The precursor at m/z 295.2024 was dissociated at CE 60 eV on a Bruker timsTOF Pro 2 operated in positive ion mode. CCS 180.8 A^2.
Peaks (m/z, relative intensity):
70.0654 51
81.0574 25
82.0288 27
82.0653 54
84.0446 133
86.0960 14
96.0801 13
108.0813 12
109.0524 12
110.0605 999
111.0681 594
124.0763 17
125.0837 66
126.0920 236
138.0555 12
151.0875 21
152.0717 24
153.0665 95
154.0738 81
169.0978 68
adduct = [M+H]+
precursor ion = C16H27N2O3+
formula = C16H26N2O3
smiles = Cc1nc(C(C)C)oc1C(=O)NC1CC(C)(C)OC1(C)C
